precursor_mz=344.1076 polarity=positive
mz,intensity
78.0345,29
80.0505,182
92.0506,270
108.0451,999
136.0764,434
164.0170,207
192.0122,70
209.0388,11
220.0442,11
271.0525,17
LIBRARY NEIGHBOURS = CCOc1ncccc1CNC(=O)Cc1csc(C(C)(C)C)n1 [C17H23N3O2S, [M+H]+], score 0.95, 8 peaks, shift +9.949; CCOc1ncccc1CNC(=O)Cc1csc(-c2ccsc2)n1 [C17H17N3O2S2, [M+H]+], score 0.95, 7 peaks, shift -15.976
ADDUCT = [M+H]+
NEUTRAL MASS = 343.0991
CANDIDATE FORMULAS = C14H16ClF2N5O (-2.4 ppm), C17H17N3O3S (+3.7 ppm), C9H13F4N7O3 (-3.7 ppm), C12H18ClN7OS (+6.2 ppm), C14H13N7O4 (-7.5 ppm); 75 CHNOPSFCl formulas within 10 ppm
FORMULA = C17H17N3O3S
SMILES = CCOc1ncccc1CNC(=O)Cc1csc(-c2ccoc2)n1
NAME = N-[(2-ethoxypyridin-3-yl)methyl]-2-[2-(furan-3-yl)-1,3-thiazol-4-yl]acetamide
INSTRUMENT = Bruker timsTOF Pro 2
COLLISION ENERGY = 40 eV
